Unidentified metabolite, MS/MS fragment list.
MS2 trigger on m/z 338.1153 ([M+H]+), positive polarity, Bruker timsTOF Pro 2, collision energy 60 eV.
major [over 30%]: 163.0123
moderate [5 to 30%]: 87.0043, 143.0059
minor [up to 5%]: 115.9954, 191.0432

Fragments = 191.0432 C7H6F3N2O+; 163.0123 C5H2F3N2O+
Formula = C13H18F3N3O2S
Groups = amide; pyrazole; trifluoromethyl
Smiles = O=S1C(C)CN(C(=O)c2cn(CC)nc2C(F)(F)F)CC1C
